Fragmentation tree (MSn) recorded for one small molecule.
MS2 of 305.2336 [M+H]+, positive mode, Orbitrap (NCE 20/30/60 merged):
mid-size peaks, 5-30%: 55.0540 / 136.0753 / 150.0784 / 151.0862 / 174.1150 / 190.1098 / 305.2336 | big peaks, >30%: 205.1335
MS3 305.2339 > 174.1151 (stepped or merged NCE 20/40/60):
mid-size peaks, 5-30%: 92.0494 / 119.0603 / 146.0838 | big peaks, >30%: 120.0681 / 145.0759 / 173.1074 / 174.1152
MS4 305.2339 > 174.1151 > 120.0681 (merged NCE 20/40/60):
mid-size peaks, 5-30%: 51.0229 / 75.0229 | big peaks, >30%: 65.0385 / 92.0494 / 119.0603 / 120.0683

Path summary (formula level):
C17H29N4O+ -(C6H15N2O)-> C11H14N2+ -(C4H6)-> C7H8N2+
formula	C17H28N4O
class	Organoheterocyclic compounds > Piperidines > Phenylpiperidines
smiles	COc1cc(N2CCC(N3CCN(C)CC3)CC2)ccc1N
